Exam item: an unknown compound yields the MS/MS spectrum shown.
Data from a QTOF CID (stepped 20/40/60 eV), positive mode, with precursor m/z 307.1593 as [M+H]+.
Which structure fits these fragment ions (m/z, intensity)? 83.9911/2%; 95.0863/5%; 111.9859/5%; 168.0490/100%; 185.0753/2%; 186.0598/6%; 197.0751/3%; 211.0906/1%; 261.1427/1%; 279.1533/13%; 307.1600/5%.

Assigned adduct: [M+H]+. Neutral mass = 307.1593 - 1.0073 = 306.1520 Da.
Candidates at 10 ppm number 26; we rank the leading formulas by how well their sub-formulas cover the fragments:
C15H22N4OS +1.9 ppm, 94%
C12H23FN4O2S -1.8 ppm, 84%
C13H27N2O2PS -3.5 ppm, 84%
C14H27ClN2OS -4.0 ppm, 80%
Record: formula C15H22N4OS; mass accuracy +1.9 ppm; RDBE 7; chosen by fragment support.
Which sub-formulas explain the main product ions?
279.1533 C15H23N2OS+, loss of nitrogen (N2)
197.0751 C9H13N2OS+, loss of C6H10N2
168.0490 C8H10NOS+, loss of C7H13N3
111.9859 C4H2NOS+, loss of C11H21N3
95.0863 C7H11+, loss of C8H12N4OS
Portions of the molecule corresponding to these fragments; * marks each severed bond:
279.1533 *C(*)(C)C1CCCN(C(=O)c2csc(C(C)(C)C)n2)C1
168.0490 *C(=O)c1csc(C(C)(C)C)n1
111.9859 *C(=O)c1csc(*)n1
Note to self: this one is CC(C)(C)c1nc(C(=O)N2CCCC(C3(C)N=N3)C2)cs1, C15H22N4OS.
